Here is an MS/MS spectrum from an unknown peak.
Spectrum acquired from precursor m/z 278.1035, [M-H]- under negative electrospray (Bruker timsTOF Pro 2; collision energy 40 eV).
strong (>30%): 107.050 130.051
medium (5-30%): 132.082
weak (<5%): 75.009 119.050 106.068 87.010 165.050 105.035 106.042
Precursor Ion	C14H16NO5-
Formula	C14H17NO5
Rdbe	7
Smiles	Cc1ccc(OCC(=O)N2CCOC(C(=O)O)C2)cc1
